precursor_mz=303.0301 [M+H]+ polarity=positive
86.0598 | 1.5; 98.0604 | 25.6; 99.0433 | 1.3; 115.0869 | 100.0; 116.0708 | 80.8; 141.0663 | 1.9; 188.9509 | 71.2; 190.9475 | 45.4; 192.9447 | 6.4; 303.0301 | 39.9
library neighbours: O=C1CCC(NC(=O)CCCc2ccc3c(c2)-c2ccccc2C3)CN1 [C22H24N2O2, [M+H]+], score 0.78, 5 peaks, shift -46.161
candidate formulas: C12H12Cl2N2O3 (+1.1 ppm), C15H10O5S (-6.9 ppm), C13H4F2N4O3 (-7.7 ppm); 75 CHNOPSFCl formulas within 10 ppm
formula: C12H12Cl2N2O3
smiles: NC(=O)CC1CN(C(=O)c2c(O)cc(Cl)cc2Cl)C1
instrument: Bruker timsTOF Pro 2
collision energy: 20 eV
ccs: 164.0
